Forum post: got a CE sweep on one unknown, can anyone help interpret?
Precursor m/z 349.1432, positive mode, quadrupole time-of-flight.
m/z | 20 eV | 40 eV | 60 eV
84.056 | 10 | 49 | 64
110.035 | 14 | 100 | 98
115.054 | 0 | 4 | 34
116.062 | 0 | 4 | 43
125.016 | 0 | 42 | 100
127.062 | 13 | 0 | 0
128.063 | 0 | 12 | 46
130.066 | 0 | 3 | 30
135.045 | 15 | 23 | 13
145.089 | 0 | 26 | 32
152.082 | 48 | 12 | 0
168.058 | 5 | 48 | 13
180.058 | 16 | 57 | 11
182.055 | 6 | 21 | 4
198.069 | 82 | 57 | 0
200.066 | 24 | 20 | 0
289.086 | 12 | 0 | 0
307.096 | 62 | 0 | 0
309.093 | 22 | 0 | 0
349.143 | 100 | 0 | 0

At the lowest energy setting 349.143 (C17H22ClN4O2+) is the base peak; at the highest, 125.016 (C7H6Cl+) is.
1. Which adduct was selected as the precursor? [M+H]+
2. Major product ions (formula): 307.096 C14H16ClN4O2+, 289.086 C14H14ClN4O+, 198.069 C10H13ClNO+, 180.058 C10H11ClN+, 168.058 C9H11ClN+, 152.082 C7H10N3O+, 145.089 C10H11N+, 130.066 C9H8N+
3. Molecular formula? C17H21ClN4O2
4. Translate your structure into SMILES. CC(C)n1nccc1NC(=O)NC1CCOC1c1ccc(Cl)cc1
